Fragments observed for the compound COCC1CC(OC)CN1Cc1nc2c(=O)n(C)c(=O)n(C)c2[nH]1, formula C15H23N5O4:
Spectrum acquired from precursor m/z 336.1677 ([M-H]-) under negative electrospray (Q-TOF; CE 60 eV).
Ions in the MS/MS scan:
177.042:1.000; 192.066:0.162; 120.020:0.101
Collision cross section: 181.8
